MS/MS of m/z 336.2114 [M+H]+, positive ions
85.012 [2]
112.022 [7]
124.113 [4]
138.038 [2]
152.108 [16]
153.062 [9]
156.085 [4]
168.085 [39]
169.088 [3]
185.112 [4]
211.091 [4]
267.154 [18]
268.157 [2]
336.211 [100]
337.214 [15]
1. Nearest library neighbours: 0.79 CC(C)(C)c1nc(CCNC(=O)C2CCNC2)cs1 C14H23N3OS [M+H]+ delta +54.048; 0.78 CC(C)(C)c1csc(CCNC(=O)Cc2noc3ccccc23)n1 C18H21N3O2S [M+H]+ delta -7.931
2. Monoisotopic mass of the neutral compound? 335.2031
3. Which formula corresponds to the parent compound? C18H29N3OS
4. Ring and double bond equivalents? 6
5. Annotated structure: CC(C)(C)c1nc(CCNC(=O)C2CCCNC2C2CC2)cs1
6. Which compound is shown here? (2R,3R)-N-[2-(2-tert-butyl-1,3-thiazol-4-yl)ethyl]-2-cyclopropylpiperidine-3-carboxamide
7. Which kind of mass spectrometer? Bruker timsTOF Pro 2
8. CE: stepped 20/40/60 eV
9. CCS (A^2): 184.2
